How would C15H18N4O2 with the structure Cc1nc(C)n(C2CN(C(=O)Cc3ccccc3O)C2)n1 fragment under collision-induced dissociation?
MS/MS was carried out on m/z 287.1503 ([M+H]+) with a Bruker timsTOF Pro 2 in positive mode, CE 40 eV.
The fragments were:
77.0391[6%]
79.0545[4%]
98.0717[100%]
107.0499[67%]
124.0874[13%]
133.0658[5%]
153.1140[3%]
154.0979[3%]
Collision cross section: 164.3
